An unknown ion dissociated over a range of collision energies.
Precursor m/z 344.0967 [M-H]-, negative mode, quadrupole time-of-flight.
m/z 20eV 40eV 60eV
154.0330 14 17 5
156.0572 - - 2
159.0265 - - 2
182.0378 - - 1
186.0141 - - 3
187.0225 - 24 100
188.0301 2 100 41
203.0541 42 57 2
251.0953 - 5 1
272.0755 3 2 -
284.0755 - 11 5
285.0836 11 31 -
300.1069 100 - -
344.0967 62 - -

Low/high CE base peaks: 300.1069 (C17H18NO2S-) / 187.0225 (C11H7OS-).
{"fragments": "300.1069 C17H18NO2S-, 285.0836 C16H15NO2S-, 284.0755 C16H14NO2S-, 203.0541 C12H11OS-, 188.0301 C11H8OS-, 187.0225 C11H7OS-, 154.0330 C7H8NOS-", "formula": "C18H19NO4S", "smiles": "COc1ccc(-c2cc(C(=O)N3CCCC3C(=O)O)sc2C)cc1", "name": "(2R)-1-[4-(4-methoxyphenyl)-5-methylthiophene-2-carbonyl]pyrrolidine-2-carboxylic acid"}
